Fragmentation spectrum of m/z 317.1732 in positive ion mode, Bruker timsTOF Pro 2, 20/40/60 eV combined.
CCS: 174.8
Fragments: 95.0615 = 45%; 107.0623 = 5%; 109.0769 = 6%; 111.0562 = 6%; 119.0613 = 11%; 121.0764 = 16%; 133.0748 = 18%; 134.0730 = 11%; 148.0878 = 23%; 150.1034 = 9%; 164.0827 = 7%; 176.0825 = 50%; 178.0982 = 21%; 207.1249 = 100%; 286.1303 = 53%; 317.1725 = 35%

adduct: [M+H]+
neutral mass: 316.1648
neutral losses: CH5N (methylamine) to 286.1303
formula: C15H20N6O2
groups: lactam; secondary amine; pyrazole
smiles: CN1C(=O)CC(NCc2nc(C3CC3)no2)C1c1ccnn1C
